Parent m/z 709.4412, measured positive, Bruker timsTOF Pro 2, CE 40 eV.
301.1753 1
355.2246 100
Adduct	[2M+H]+
Formula	C19H26N6O
Fragments	355.2246 C19H27N6O+
Smiles	CC(C)c1nnc2n1CCN(C(=O)c1ccnc(NC3CCC3)c1)C2C
Name	N-cyclobutyl-4-[8-methyl-3-(propan-2-yl)-5H,6H,7H,8H-[1,2,4]triazolo[4,3-a]pyrazine-7-carbonyl]pyridin-2-amine
